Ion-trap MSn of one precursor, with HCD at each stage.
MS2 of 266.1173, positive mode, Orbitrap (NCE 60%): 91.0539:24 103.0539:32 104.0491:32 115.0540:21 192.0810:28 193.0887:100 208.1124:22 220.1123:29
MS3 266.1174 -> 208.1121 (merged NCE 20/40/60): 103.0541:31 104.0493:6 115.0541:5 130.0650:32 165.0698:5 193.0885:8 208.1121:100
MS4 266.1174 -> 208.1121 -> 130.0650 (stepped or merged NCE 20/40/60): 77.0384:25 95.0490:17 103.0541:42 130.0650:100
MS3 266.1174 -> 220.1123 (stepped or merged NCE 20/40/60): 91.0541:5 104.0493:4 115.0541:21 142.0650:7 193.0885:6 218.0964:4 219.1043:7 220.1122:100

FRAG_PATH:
C17H16NO2+ -(C2H2O2)-> C15H14N+ -(C6H6)-> C9H8N+
C17H16NO2+ -(CH2O2)-> C16H14N+
{"adduct": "[M+H]+", "formula": "C17H15NO2", "smiles": "O=C1CC(N=C(c2ccccc2)c2ccccc2)CO1"}
